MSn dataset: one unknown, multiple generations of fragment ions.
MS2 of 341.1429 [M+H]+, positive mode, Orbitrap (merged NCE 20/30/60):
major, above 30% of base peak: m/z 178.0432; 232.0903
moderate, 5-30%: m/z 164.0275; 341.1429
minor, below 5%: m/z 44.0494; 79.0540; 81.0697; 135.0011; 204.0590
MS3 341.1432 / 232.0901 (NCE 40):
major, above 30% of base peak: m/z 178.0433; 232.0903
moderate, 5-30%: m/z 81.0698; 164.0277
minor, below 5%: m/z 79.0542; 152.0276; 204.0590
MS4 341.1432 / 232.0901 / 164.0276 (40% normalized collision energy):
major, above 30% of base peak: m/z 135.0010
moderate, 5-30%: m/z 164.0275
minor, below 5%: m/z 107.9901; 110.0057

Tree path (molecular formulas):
C18H21N4OS+, minus C6H7NO gives C12H14N3S+, minus C5H8 gives C7H6N3S+
Neutral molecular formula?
C18H20N4OS
Compound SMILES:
Cc1cccc(OCC2CCCN(c3ncnc4ccsc34)C2)n1
